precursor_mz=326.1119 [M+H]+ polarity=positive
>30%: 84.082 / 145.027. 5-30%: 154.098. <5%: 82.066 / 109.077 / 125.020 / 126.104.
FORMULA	C15H14F3N3O2
FRAGMENTS	145.027 C7H4F3+, 84.082 C5H10N+
DIAGNOSTIC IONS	84.082 = tetrahydropyridinium (piperidine type)
RDBE	9
SMILES	O=C(Cc1cc(F)c(F)cc1F)N1CCCCC1c1ncon1
INSTRUMENT	Bruker timsTOF Pro 2
COLLISION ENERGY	40 eV
CCS	167.3
